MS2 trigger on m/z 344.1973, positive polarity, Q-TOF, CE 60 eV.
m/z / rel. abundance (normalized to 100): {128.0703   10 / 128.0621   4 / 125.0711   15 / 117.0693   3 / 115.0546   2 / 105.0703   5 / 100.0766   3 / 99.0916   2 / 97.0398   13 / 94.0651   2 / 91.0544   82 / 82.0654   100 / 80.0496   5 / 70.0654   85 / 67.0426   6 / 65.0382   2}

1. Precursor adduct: [M+H]+
2. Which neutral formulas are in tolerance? C19H25N3O3 (+1.3 ppm), C14H25F4N3O2 (+5.1 ppm), C19H28ClF2N (+6.4 ppm), C12H30FN5OS2 (+7.1 ppm), C12H30N3O6P (+8.2 ppm); 38 CHNOPSFCl formulas within 10 ppm
3. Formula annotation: C19H25N3O3
4. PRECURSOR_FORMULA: C19H26N3O3+
5. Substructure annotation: lactam; urea; benzene ring; piperidine
6. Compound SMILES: O=C1COC2(CCN(C(=O)NCC3CC(c4ccccc4)C3)CC2)N1
